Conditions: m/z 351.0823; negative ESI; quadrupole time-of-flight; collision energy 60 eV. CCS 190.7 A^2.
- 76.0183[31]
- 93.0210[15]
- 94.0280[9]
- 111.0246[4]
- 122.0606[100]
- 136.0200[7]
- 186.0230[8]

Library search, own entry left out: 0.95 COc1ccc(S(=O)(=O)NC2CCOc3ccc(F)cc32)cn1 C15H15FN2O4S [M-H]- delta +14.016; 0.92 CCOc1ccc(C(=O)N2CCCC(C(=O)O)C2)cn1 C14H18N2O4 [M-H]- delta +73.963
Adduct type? [M-H]-
Mass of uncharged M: 352.0893
Possible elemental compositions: C16H17FN2O4S (+0.8 ppm), C12H16N8OS2 (+2.1 ppm), C12H17FN2O9 (-6.3 ppm), C16H12N6O4 (-6.9 ppm); 116 CHNOPSFCl formulas within 10 ppm
Which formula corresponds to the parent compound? C16H17FN2O4S
Tentative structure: CCOc1ccc(S(=O)(=O)NC2CCOc3ccc(F)cc32)cn1
Common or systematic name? 6-ethoxy-N-(6-fluoro-3,4-dihydro-2H-1-benzopyran-4-yl)pyridine-3-sulfonamide
